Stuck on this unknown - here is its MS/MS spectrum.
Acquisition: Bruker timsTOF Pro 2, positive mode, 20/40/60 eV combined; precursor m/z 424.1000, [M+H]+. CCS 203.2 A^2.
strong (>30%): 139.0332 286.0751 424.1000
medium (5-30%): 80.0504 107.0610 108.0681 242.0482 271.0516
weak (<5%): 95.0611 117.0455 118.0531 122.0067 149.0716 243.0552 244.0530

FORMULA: C21H18ClN5OS
GROUPS: methoxy; thioether; benzene ring; pyridine; aryl chloride
SMILES: COc1ccc(-c2nnc(SCc3cccc(N)n3)n2-c2ccc(Cl)cc2)cc1
